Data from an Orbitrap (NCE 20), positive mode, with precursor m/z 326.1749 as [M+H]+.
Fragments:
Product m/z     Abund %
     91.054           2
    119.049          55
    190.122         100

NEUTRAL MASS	325.1678
FORMULA	C20H23NO3
FRAGMENTS	190.122 C12H16NO+; 119.049 C8H7O+
GROUPS	ester, amide, benzene ring
SMILES	CCC(COC(=O)c1ccccc1C)NC(=O)c1ccccc1C
NAME	2-[(2-methylbenzoyl)amino]butyl 2-methylbenzoate
